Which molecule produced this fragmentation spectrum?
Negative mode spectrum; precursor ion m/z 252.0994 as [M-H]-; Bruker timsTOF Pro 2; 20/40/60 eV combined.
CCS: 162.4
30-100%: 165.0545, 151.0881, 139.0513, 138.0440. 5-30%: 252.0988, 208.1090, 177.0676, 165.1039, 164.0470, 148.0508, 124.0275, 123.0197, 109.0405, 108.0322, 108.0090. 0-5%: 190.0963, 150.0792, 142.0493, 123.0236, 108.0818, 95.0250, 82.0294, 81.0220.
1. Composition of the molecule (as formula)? C11H15N3O4
2. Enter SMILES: C(=O)(NC(C(=O)O)C(C)C)c1ccc(=O)n(C)n1
3. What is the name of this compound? (2R)-3-methyl-2-[(1-methyl-6-oxo-1,6-dihydropyridazin-3-yl)formamido]butanoic acid
